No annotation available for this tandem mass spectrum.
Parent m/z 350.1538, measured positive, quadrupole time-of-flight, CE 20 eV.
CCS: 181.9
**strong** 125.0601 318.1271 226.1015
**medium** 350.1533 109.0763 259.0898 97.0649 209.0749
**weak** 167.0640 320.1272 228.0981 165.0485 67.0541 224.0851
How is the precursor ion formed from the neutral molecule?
[M+H]+
Main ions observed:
318.1271 C16H20N3O2S+; 259.0898 C14H15N2OS+; 226.1015 C10H16N3OS+; 125.0601 C7H9O2+; 109.0763 C6H9N2+
So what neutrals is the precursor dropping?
CH4O (methanol) to 318.1271
Formula:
C17H23N3O3S
Molecular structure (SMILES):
c1sc(C2(NC(C)=O)CCN(Cc3ccc(COC)o3)C2)nc1C
Which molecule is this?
N-(1-{[5-(methoxymethyl)furan-2-yl]methyl}-3-(4-methyl-1,3-thiazol-2-yl)pyrrolidin-3-yl)acetamide
